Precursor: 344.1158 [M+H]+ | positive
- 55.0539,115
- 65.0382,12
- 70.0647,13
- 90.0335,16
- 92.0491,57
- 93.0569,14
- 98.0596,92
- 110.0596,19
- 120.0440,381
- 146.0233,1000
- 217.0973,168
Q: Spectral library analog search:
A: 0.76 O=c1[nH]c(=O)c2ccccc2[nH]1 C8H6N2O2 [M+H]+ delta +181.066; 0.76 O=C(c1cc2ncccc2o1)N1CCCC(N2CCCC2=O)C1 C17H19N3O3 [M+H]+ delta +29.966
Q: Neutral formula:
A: C18H18ClN3O2
Q: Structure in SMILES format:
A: c1cc(C(=O)N2CCCC2)ccc1NC(=O)Nc1cccc(Cl)c1
Q: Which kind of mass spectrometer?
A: Orbitrap ID-X
Q: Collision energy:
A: NCE 60%
